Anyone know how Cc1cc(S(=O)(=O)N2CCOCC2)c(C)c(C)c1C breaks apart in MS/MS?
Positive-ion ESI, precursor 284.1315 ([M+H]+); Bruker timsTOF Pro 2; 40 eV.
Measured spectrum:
77.038 32 C6H5+
79.054 33
86.060 34 C4H8NO+
91.054 126
93.070 47
103.054 23
105.070 374
115.054 55 C9H7+
117.070 67 C9H9+
118.078 83 C9H10+
131.086 70 C10H11+
133.102 999 C10H13+
CCS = 162.2
